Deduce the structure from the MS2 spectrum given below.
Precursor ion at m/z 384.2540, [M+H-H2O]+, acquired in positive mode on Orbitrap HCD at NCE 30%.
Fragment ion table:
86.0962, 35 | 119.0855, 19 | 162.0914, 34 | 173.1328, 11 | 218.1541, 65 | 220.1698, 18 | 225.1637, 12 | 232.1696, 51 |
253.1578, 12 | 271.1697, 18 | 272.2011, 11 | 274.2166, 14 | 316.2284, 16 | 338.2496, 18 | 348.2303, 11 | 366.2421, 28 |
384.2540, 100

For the [M+H-H2O]+ case the neutral comes to 384.2540 + 17.0033 = 401.2573 Da.
How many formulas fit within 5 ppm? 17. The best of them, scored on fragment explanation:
C17H35N7O2S 0.0 ppm, 83%
C24H35NO4 +1.7 ppm, 97%
C19H36ClN5O2 +3.8 ppm, 83%
C18H36N5O3P +4.3 ppm, 87%
With C24H35NO4, the peak at m/z 338.2496 becomes C23H32NO+; with C18H36N5O3P it stays unassigned.
Consensus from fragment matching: C24H35NO4 (+1.7 ppm error, RDBE 8).
Product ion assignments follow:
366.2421 C24H32NO2+, loss of water (H2O)
338.2496 C23H32NO+, loss of formic acid (or H2O + CO) (CH2O2)
316.2284 C20H30NO2+, loss of C4H4O
274.2166 C18H28NO+, loss of C6H6O2
271.1697 C18H23O2+, loss of C6H11NO
225.1637 C17H21+, loss of C7H13NO3
86.0962 C5H12N+, loss of C19H22O3
Substructures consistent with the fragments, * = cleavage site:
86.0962 *NC(*)CC(C)C
Any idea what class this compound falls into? Organoheterocyclic compounds > Isoindoles and derivatives > Isoindolines
Candidate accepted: CC1=CC2C=C(C)C(C)C3C(CC(C)C)NC(=O)C23OC(=O)C=CCC(O)CC1, C24H35NO4.
